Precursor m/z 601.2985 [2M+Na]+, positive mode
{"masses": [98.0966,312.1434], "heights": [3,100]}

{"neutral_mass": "289.1539", "formula": "C14H19N5O2", "precursor_ion": "C28H38N10NaO4+", "fragments": "312.1434 C14H19N5NaO2+", "smiles": "Cc1nc(C2CCCCCN2C(=O)Cc2ccn[nH]2)no1", "instrument": "Bruker timsTOF Pro 2", "collision_energy": "40 eV", "ccs": "237.3"}
